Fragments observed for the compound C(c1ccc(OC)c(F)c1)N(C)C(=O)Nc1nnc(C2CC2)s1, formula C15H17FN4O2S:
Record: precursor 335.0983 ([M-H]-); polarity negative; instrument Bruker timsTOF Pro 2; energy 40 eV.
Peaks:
   ProductMz       Height          ion
     100.022            5
     124.034            2
     128.072            4
     136.020           16
     150.036            6     C8H5FNO-
     152.052            6     C8H7FNO-
     177.047           26    C9H6FN2O-
     206.037           64
     220.051            3
     221.060           55
     236.084          100
Ion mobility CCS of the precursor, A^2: 260.0
